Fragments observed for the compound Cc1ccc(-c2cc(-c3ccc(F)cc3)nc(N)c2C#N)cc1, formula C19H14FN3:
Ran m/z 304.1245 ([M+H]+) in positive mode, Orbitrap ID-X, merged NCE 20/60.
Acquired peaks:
122.0399;23,
154.0650;40,
168.0682;42 = C11H8N2+,
181.0760;34 = C12H9N2+,
183.0917;30 = C12H11N2+,
193.0634;85 = C12H7N3+,
208.0869;65 = C13H10N3+,
233.0762;42,
240.0808;24 = C18H10N+,
245.0636;41 = C17H8FN+,
260.0869;29 = C18H11FN+,
272.0745;33 = C18H9FN2+,
286.0902;51 = C19H11FN2+,
287.0981;98 = C19H12FN2+,
304.1245;1000 = C19H15FN3+
